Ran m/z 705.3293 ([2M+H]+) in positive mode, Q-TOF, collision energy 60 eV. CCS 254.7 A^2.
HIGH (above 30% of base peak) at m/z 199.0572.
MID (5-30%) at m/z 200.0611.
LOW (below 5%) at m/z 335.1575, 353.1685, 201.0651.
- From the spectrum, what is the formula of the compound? C18H22F2N2O3
- Elemental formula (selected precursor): C36H45F4N4O6+
